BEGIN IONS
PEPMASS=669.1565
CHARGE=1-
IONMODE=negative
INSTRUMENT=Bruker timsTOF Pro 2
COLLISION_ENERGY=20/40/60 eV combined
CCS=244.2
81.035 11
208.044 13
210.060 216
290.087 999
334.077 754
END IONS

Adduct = [2M-H]-
Formula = C16H17NO5S
Precursor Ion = C32H33N2O10S2-
Rdbe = 9
Groups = carboxylic acid, sulfonamide, benzene ring, furan
Smiles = Cc1oc(C(=O)O)cc1S(=O)(=O)NC(c1ccccc1)C1CC1
